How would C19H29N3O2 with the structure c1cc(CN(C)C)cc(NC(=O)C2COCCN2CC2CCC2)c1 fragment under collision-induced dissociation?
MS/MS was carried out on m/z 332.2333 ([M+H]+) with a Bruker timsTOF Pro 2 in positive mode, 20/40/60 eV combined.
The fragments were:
154.1237:100 332.2343:56 86.0608:17 152.1080:7 287.1760:5
